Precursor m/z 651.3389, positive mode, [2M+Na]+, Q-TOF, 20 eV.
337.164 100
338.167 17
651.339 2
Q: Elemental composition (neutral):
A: C17H22N4O2
Q: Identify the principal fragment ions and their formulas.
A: 337.164 C17H22N4NaO2+
